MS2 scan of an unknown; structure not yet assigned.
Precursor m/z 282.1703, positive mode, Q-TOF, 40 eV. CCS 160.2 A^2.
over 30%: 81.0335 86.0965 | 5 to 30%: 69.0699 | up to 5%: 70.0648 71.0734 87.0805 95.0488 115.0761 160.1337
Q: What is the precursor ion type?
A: [M+H]+
Q: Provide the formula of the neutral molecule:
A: C15H23NO4
Q: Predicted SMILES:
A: CCOC(=O)C(C)(NC(=O)CCc1ccco1)C(C)C
